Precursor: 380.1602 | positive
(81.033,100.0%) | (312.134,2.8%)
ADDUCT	[M+H]+
FORMULA	C21H21N3O4
PRECURSOR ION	C21H22N3O4+
FRAGMENTS	81.033 C5H5O+
SMILES	c1ccc(OC)c(OCC(=O)Nc2c(C#N)c(C)c(C)n2Cc2ccco2)c1
INSTRUMENT	Orbitrap ID-X
COLLISION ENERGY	NCE 20
